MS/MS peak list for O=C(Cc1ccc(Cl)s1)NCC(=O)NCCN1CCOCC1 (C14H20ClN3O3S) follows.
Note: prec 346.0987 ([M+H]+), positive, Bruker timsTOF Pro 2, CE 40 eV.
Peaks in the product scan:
30-100%: 101.0716 [C4H9N2O+] 130.9722 [C5H4ClS+] 114.0919 [C6H12NO+]
5-30%: 259.0306 [C10H12ClN2O2S+] 72.0451 [C3H6NO+] 241.0204 [C10H10ClN2OS+] 159.9988 [C6H7ClNS+] 187.9938 [C7H7ClNOS+] 158.9671 [C6H4ClOS+]
0-5%: 88.0765 [C4H10NO+] 85.0533 [C4H7NO+] 123.0559 [C6H7N2O+]
